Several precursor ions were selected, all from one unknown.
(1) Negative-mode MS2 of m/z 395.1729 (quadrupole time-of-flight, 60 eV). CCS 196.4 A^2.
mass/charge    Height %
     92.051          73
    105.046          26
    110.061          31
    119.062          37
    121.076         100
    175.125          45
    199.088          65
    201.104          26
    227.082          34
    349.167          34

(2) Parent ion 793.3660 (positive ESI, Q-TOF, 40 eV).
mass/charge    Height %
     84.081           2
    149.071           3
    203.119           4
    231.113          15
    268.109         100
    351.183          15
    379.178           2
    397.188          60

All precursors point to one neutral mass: 396.1802 from 395.1729 as [M-H]-; 396.1794 from 793.3660 as [2M+H]+.
Q: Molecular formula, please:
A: C21H24N4O4
Q: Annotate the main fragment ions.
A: from the [2M+H]+ precursor, 351.183 C20H23N4O2+; 268.109 C15H14N3O2+; 231.113 C13H15N2O2+; 203.119 C12H15N2O+
Q: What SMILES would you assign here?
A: Cn1nc(C(=O)Nc2cccc(C(=O)N3CCCCC3C(=O)O)c2)cc1C1CC1
Q: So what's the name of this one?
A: 1-[3-(5-cyclopropyl-1-methyl-1H-pyrazole-3-amido)benzoyl]piperidine-2-carboxylic acid
